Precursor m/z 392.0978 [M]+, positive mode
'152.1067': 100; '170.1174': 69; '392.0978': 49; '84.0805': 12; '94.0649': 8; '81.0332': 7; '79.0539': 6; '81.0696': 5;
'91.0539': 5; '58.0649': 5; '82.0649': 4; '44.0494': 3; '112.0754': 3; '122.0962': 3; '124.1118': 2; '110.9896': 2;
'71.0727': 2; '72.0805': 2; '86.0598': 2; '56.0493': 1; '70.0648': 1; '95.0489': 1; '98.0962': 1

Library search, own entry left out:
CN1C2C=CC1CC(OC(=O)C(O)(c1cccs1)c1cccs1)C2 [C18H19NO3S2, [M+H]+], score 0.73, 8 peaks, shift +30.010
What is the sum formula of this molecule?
C19H22NO4S2+
Give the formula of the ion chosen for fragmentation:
C19H22NO4S2+
Name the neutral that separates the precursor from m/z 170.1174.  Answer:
C10H6O2S2
Which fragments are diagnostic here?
84.0805 = tetrahydropyridinium (piperidine type)
To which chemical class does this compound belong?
Organoheterocyclic compounds > Oxazinanes > Morpholines
List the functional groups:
ester, alcohol, quaternary ammonium, piperidine, morpholine, pyrrolidine, thiophene
Output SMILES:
C[N+]1(C)C2CC(OC(=O)C(O)(c3cccs3)c3cccs3)CC1C1OC12
Name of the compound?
Tiotropium
Instrument:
Orbitrap ID-X
CE:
merged NCE 20/45/60
